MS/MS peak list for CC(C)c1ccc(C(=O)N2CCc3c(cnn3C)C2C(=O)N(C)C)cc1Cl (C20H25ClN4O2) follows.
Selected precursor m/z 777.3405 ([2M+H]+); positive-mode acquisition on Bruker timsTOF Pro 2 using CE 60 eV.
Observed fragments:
164.119;6 <C9H14N3+>
181.042;100 <C10H10ClO+>
316.122;87 <C17H19ClN3O+>
344.116;20 <C18H19ClN3O2+>
